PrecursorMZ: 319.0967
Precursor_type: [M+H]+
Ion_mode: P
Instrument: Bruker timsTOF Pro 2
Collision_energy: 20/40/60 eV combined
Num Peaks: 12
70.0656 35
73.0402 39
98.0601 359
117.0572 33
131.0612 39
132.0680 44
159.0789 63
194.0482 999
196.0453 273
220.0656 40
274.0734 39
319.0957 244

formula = C15H15ClN4O2
smiles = C1(C(=O)Nc2ccn(-c3ccccc3Cl)n2)CCCC(=O)N1
